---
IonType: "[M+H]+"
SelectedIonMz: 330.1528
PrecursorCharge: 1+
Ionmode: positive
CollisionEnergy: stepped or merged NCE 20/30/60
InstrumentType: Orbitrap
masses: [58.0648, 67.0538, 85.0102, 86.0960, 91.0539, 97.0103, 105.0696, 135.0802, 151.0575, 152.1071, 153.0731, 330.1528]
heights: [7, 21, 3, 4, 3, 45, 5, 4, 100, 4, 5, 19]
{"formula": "C19H23NO2S", "groups": "sulfonamide, benzene ring", "smiles": "Cc1ccc(-c2ccc(S(=O)(=O)N3CCCCCC3)cc2)cc1"}
